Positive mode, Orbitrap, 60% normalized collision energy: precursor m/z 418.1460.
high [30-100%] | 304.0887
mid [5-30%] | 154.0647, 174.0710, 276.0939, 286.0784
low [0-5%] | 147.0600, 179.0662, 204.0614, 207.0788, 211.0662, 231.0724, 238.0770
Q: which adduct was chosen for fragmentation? [M+H]+. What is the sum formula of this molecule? C23H17F2N5O. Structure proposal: Cc1ccc(-c2cc(C(F)F)n3ncc(C(=O)n4c(C)nc5ccccc54)c3n2)cc1. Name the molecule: 7-(difluoromethyl)-3-[(2-methyl-1H-benzimidazol-1-yl)carbonyl]-5-(4-methylphenyl)pyrazolo[1,5-a]pyrimidine.
